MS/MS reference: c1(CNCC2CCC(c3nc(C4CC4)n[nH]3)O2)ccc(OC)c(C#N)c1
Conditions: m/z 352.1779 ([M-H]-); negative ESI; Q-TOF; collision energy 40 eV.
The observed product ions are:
148.0883; 100 C8H10N3- / 131.0383; 24 / 145.0403; 8 C8H5N2O- / 132.0467; 5 C8H6NO- / 352.1787; 4 C19H22N5O2- / 108.0568; 2 C5H6N3-
